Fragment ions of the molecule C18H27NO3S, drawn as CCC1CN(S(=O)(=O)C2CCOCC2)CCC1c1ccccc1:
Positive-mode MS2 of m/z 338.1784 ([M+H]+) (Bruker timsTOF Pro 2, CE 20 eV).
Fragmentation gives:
85.065	9
188.144	22
190.160	100
202.160	78
254.122	10
274.217	95
338.179	5
